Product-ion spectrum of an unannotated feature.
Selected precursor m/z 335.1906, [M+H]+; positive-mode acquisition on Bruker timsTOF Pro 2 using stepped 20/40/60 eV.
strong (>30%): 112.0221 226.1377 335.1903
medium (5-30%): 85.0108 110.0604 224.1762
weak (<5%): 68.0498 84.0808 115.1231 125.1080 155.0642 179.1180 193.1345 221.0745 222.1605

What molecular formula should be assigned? C17H26N4OS. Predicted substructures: tertiary amine; pyrrolidine; thiazole. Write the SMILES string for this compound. Cc1ncsc1CN(C)CC1CCN(Cc2c(C)noc2C)C1.
